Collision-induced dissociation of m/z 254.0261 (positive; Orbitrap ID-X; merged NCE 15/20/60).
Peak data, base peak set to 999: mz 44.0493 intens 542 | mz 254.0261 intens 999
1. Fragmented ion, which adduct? [M+H]+
2. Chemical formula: C9H8ClN5S
3. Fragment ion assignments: 44.0493 C2H6N+
4. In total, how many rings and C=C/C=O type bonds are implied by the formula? 8
5. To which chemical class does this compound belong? Organoheterocyclic compounds > Benzothiadiazoles
6. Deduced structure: n1snc2c(NC3=NCCN3)c(Cl)ccc12
7. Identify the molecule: tizanidine
